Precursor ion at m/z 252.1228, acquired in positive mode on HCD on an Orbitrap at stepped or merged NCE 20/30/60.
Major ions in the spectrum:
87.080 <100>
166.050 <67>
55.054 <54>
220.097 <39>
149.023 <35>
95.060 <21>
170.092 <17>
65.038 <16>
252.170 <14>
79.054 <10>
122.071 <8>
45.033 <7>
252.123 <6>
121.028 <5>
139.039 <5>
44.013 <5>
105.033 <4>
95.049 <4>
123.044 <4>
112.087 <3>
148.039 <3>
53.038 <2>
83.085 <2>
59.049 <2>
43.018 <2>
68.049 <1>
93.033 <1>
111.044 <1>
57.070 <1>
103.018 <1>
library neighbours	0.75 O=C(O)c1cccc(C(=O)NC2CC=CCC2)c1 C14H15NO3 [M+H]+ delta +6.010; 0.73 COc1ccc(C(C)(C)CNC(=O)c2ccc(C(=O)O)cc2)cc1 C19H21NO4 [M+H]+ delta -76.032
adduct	[M+H]+
neutral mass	251.1158
formula	C13H17NO4
fragments	220.097 C12H14NO3+, 166.050 C8H8NO3+, 149.023 C8H5O3+, 121.028 C7H5O2+, 87.080 C5H11O+, 79.054 C6H7+, 55.054 C4H7+, 45.033 C2H5O+
smiles	COCC(C)(C)NC(=O)c1ccc(C(=O)O)cc1
